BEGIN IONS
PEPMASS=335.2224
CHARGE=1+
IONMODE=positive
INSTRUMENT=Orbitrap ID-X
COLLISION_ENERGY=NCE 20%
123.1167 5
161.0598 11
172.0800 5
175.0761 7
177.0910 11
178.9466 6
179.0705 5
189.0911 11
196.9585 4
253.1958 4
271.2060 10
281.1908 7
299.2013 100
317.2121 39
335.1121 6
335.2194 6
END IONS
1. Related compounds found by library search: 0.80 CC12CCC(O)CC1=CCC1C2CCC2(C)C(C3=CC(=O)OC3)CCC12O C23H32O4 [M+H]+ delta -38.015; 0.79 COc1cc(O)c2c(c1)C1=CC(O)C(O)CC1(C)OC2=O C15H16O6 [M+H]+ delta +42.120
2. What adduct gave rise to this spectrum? [M+H]+
3. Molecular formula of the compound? C20H30O4
4. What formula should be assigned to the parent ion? C20H31O4+
5. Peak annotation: 317.2121 C20H29O3+, 299.2013 C20H27O2+, 189.0911 C12H13O2+, 177.0910 C11H13O2+, 161.0598 C10H9O2+
6. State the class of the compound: Naphthofurans
7. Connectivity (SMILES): CC1C2=CC(=O)OC2(O)CC2C1CCC1C(C)(C)CCC(O)C21C
